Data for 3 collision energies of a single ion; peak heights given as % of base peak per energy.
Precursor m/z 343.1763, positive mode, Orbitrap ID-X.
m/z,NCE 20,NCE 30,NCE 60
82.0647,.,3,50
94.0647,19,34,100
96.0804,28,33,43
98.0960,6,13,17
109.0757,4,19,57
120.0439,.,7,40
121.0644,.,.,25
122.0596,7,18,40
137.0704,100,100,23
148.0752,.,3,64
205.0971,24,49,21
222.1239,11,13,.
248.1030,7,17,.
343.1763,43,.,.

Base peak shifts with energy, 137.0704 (C7H9N2O+) first, then 94.0647 (C6H8N+) at the top of the ramp.
Question: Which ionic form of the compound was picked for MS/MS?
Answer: [M+H]+
Question: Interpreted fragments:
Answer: 248.1030 C12H14N3O3+; 222.1239 C11H16N3O2+; 205.0971 C11H13N2O2+; 148.0752 C9H10NO+; 137.0704 C7H9N2O+; 122.0596 C7H8NO+; 120.0439 C7H6NO+; 109.0757 C6H9N2+
Question: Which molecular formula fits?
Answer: C18H22N4O3
Question: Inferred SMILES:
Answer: CCC(=NNC(=O)Cc1cccn1C)c1ccc(OCC(N)=O)cc1
Question: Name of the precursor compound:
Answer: 2-(4-{N-[(1-methyl-1H-pyrrol-2-yl)acetyl]propanehydrazonoyl}phenoxy)acetamide
